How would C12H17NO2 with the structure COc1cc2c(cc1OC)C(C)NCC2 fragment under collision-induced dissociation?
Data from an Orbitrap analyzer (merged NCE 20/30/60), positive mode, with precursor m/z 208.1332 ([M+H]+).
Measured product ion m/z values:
- strong (> 30 %): 191.1069 [C12H15O2+] 208.1337 [C12H18NO2+] 160.0885 [C11H12O+]
- medium (5–30 %): 145.0649 [C10H9O+] 176.0836 [C11H12O2+] 165.0913 [C10H13O2+] 161.0600 [C10H9O2+] 117.0699 [C9H9+] 159.0807 [C11H11O+] 133.0649 [C9H9O+] 91.0542 [C7H7+] 105.0699 [C8H9+] 129.0699 [C10H9+] 121.0649 [C8H9O+] 147.0807 [C10H11O+]
- weak (≤ 5 %): 179.1072 [C11H15O2+] 115.0543 [C9H7+] 144.0572 [C10H8O+] 116.0621 [C9H8+] 150.0677 [C9H10O2+]
